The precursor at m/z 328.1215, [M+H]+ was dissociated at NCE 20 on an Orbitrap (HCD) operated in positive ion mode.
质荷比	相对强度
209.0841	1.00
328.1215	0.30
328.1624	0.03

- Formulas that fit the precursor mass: C18H18ClN3O (+1.2 ppm), C13H23F2NO2S2 (+1.2 ppm), C15H19ClFN3O2 (-2.3 ppm), C16H22FNOS2 (+4.7 ppm); 24 CHNOPSFCl formulas within 5 ppm
- Write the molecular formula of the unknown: C18H18ClN3O
- Which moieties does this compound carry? urea; benzene ring; aryl chloride
- Report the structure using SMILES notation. Cc1ccc(N(C(=O)Nc2ccccc2)C2=NCCC2)cc1Cl
